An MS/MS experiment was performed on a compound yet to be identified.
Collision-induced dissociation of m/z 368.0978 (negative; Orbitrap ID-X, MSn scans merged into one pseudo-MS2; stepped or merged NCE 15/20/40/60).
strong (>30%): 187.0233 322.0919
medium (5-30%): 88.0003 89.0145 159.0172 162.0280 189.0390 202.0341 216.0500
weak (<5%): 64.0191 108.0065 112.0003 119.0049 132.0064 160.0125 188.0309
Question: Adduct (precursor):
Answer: [M+HCOO]-
Question: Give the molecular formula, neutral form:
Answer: C14H12F3N5O
Question: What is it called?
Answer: 1-phenyl-2-{[3-(trifluoromethyl)-[1,2,4]triazolo[4,3-b]pyridazin-6-yl]amino}ethan-1-ol
Question: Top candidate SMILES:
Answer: OC(CNc1ccc2nnc(C(F)(F)F)n2n1)c1ccccc1
